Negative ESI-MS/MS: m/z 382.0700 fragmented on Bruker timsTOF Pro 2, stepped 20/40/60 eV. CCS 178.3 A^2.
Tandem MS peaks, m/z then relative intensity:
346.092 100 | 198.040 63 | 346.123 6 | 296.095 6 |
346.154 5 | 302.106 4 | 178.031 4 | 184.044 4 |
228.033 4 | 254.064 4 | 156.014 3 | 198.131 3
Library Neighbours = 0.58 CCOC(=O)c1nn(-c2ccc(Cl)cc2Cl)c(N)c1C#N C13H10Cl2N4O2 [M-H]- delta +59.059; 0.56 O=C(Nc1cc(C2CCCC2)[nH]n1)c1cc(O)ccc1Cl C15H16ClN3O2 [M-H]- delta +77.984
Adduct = [M+Cl]-
Candidate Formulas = C15H19F2NO4S (+0.9 ppm), C12H18ClN5O5 (+2.7 ppm), C18H13N5O3 (-3.6 ppm), C11H19ClN7O2P (-5.9 ppm); 80 CHNOPSFCl formulas within 10 ppm
Formula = C15H19F2NO4S
Precursor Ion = C15H19ClF2NO4S-
Fragments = 346.092 C15H18F2NO4S-, 302.106 C14H18F2NO2S-, 296.095 C14H18NO4S-
Smiles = CC1(C)C(CNS(=O)(=O)c2ccc(CCC(=O)O)cc2)C1(F)F
